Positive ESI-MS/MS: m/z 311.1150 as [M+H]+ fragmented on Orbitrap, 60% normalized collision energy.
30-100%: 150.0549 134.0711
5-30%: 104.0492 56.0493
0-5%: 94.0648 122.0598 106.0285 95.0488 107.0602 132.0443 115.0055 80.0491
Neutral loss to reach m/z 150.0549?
C8H7N3O
Elemental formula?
C16H14N4O3
Present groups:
amide; benzene ring; imidazole
Write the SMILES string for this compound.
Cc1cn2nc(C(=O)Nc3ccc4c(c3)OCCO4)ccc2n1
